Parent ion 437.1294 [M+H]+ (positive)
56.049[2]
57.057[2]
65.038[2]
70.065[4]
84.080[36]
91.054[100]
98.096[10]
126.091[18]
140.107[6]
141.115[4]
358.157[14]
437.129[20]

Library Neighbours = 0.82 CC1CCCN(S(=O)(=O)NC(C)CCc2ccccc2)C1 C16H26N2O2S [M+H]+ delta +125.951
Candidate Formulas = C21H25ClN2O4S (-0.5 ppm), C18H29Cl2F3O2S (+0.9 ppm), C13H27Cl2FN6O3S (-1.2 ppm), C20H17FN8OS (-2.0 ppm), C20H14F2N8O2 (+3.1 ppm); 133 CHNOPSFCl formulas within 5 ppm
Formula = C21H25ClN2O4S
Precursor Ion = C21H26ClN2O4S+
Groups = amide; sulfonamide; benzene ring; aryl chloride
Name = 4-[2-(1-azepanyl)-2-oxoethoxy]-N-benzyl-3-chlorobenzenesulfonamide
Smiles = c1cccc(CNS(=O)(=O)c2ccc(OCC(=O)N3CCCCCC3)c(Cl)c2)c1
Instrument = Orbitrap ID-X
Collision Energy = merged NCE 20/30/60
